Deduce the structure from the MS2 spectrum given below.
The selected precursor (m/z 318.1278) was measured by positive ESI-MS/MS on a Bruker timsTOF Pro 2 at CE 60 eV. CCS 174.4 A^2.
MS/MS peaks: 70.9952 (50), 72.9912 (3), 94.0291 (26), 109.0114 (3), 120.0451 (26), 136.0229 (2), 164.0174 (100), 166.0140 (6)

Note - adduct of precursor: [M+H]+. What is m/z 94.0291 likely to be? C5H4NO+. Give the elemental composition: C16H19N3O2S. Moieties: amide, tertiary amine, pyrrolidine, furan, thiazole. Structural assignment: O=C(NC1CC1)C1CCCN1Cc1cnc(-c2ccco2)s1.
